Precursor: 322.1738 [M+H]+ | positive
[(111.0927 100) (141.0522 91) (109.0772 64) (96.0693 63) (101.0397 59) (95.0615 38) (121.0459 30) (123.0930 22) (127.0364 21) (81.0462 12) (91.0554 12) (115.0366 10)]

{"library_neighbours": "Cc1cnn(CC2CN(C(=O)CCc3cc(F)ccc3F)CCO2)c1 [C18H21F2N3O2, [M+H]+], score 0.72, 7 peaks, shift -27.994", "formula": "C17H21F2N3O", "name": "N-[1-(3,4-difluorophenyl)ethyl]-N-methyl-2-[2-(propan-2-yl)-1H-imidazol-1-yl]acetamide", "smiles": "CC(C)c1nccn1CC(=O)N(C)C(C)c1ccc(F)c(F)c1", "instrument": "Bruker timsTOF Pro 2", "collision_energy": "60 eV", "ccs": "175.7"}
